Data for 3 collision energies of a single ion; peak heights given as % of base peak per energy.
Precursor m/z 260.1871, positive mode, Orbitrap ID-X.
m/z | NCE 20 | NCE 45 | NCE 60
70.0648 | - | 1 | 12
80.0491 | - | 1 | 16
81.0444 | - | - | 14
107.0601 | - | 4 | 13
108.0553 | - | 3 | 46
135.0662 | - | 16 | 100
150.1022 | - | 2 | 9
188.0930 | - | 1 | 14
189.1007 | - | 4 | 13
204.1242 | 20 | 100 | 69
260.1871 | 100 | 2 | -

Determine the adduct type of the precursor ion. [M+H]+. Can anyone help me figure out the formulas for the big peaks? 204.1242 C10H14N5+; 189.1007 C9H11N5+; 188.0930 C9H10N5+; 107.0601 C6H7N2+; 81.0444 C4H5N2+. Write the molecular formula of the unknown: C14H21N5. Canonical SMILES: CC(C)c1nccc(Nc2cnn(C(C)(C)C)c2)n1.
